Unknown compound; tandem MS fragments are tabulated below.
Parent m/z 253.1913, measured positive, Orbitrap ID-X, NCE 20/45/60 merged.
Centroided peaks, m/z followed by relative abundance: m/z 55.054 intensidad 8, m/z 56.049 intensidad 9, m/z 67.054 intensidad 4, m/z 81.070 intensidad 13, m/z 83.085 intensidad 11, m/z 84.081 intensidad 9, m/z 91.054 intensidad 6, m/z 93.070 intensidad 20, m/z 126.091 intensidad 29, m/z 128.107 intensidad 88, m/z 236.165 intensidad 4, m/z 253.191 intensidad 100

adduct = [M+H]+
formula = C14H24N2O2
smiles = NC1CCCC(C(=O)N2C3CCC2CC(O)C3)C1
